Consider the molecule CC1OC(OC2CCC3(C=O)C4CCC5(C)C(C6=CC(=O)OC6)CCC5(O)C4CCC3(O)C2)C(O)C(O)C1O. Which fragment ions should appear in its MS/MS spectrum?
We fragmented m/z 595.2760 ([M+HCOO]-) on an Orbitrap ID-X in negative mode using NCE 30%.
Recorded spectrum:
44.998 4 CHO2-
59.014 33 C2H3O2-
71.014 6 C3H3O2-
73.029 7 C3H5O2-
85.029 4 C4H5O2-
89.024 18 C3H5O3-
101.024 15 C4H5O3-
103.040 22 C4H7O3-
119.035 9 C4H7O4-
127.040 3 C6H7O3-
145.051 8 C6H9O4-
163.061 40 C6H11O5-
329.178 3 C20H25O4-
385.204 100 C23H29O5-
403.214 18 C23H31O6-
549.273 4 C29H41O10-
